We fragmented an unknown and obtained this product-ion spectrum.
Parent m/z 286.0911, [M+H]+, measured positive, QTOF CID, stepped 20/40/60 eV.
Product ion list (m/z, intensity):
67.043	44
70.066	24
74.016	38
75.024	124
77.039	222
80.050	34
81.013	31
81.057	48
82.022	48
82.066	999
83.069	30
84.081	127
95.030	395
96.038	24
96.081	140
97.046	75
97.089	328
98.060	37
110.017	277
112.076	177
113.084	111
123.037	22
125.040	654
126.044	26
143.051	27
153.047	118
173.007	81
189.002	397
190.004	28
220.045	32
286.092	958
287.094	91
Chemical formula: C13H16FNO3S. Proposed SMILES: C#CC(C)(C)N(C)S(=O)(=O)c1ccc(F)c(OC)c1. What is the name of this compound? 4-fluoro-3-methoxy-N-methyl-N-(2-methylbut-3-yn-2-yl)benzene-1-sulfonamide.
